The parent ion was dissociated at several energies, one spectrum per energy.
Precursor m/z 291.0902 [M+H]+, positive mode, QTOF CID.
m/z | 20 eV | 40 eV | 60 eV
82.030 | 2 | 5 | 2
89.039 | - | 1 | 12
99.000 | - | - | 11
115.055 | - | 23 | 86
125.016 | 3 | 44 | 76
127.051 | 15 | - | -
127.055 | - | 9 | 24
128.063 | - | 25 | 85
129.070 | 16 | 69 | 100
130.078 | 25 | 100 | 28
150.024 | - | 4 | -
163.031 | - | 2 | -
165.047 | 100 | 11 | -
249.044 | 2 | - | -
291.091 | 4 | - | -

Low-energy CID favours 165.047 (C10H10Cl+), whereas high-energy CID favours 129.070 (C10H9+).
1. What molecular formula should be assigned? C15H15ClN2O2
2. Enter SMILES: Cc1cc(C(=O)NC2CC(c3ccccc3Cl)C2)on1
3. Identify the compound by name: 3-methyl-N-[(1r,3r)-3-(2-chlorophenyl)cyclobutyl]-1,2-oxazole-5-carboxamide
